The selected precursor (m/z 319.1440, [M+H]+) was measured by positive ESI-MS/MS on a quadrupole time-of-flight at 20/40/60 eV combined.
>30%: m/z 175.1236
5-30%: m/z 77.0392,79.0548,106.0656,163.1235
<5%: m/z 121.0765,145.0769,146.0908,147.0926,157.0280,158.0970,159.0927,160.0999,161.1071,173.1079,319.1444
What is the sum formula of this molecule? C15H19ClN6. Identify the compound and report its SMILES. Cc1ccc(CNc2ncnc(N)c2Cl)c(N2CCCC2)n1.
